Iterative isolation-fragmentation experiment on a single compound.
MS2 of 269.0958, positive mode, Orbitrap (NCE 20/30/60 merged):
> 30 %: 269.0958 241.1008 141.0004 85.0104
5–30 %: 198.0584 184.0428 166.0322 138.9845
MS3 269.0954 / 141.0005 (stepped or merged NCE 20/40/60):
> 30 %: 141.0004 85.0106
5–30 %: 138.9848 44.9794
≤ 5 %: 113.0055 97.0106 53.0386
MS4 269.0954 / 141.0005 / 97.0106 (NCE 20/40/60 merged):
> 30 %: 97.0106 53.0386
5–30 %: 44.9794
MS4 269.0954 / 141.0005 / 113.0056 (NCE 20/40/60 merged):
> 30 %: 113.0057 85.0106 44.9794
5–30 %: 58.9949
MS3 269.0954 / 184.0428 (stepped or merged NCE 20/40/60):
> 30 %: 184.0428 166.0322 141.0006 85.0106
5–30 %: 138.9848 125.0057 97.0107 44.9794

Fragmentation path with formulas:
C12H17N2O3S+, minus C6H12N2O gives C6H5O2S+, minus CO2 gives C5H5S+
C12H17N2O3S+, minus C6H12N2O gives C6H5O2S+, minus CO gives C5H5OS+
C12H17N2O3S+, minus C4H7NO gives C8H10NO2S+
ADDUCT: [M+H]+
FORMULA: C12H16N2O3S
SMILES: CC1(C)C(=O)NCCN1Cc1ccsc1C(=O)O
NAME: 3-[(2,2-dimethyl-3-oxopiperazin-1-yl)methyl]thiophene-2-carboxylic acid
